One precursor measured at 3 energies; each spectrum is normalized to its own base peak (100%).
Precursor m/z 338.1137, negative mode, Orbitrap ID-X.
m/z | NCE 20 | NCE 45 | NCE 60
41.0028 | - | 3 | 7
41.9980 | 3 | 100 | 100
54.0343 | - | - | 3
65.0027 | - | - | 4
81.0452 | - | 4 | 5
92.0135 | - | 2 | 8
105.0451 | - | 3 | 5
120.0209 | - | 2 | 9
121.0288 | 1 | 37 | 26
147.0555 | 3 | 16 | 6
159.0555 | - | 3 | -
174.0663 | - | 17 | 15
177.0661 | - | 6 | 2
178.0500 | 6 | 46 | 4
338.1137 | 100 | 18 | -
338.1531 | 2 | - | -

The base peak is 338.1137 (C18H16N3O4-) when the collision energy is low and 41.9980 (CNO-) when it is high.
{"adduct": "[M-H]-", "formula": "C18H17N3O4", "smiles": "COC(=O)c1ccc(C(=O)NCc2ccc(-c3ccnn3C)o2)cc1"}
